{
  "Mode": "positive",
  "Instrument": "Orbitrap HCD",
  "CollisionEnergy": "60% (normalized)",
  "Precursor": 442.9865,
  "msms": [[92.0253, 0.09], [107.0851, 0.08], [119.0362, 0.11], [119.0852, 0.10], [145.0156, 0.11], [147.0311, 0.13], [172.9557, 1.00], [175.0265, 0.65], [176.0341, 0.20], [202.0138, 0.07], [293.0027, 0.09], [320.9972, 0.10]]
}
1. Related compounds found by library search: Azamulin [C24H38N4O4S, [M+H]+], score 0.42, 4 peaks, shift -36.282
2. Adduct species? [M+H]+
3. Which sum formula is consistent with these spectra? C17H12Cl2N2O6S
4. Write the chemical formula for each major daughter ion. 202.0138 C10H4NO4+, 176.0341 C9H6NO3+, 172.9557 C7H3Cl2O+
5. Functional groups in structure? ketone; urea; benzene ring; furan; aryl chloride
6. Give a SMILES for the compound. CS(=O)(=O)Oc1ccc2c(NC(N)=O)c(C(=O)c3ccc(Cl)cc3Cl)oc2c1
7. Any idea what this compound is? Lirimilast
